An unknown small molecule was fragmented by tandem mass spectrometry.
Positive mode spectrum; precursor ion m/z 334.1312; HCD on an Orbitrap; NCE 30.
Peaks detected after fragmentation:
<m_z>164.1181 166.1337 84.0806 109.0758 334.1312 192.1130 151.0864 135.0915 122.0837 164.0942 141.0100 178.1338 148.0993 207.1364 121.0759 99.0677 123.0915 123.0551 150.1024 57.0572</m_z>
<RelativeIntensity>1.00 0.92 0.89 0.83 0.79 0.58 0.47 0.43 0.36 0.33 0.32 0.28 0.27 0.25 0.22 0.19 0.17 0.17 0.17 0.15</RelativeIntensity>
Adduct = [M+H]+
Neutral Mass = 333.1244
Precursor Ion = C17H21ClN3O2+
Fragments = 192.1130 C10H14N3O+; 166.1337 C9H16N3+; 164.1181 C9H14N3+; 109.0758 C6H9N2+; 84.0806 C5H10N+
Diagnostic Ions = 84.0806 = tetrahydropyridinium (piperidine type)
Formula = C17H20ClN3O2
Rdbe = 9
Groups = amide, benzene ring, piperidine, pyrazole, aryl chloride
Smiles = Cn1cc(C2CCN(C(=O)COc3ccccc3Cl)CC2)cn1
